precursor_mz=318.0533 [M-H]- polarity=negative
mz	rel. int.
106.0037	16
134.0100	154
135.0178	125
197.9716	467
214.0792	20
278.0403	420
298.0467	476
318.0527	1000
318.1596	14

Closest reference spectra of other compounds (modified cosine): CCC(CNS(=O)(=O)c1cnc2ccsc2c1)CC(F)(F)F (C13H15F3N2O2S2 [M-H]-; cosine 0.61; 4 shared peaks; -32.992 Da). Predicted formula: C12H12F3N3O2S. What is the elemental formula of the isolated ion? C12H11F3N3O2S-. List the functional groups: aniline nitrogen; sulfonamide; benzene ring; pyrazole; trifluoromethyl. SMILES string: Cc1ccc(C)c(NS(=O)(=O)c2c[nH]nc2C(F)(F)F)c1. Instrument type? Bruker timsTOF Pro 2. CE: 20 eV. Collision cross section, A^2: 159.7.
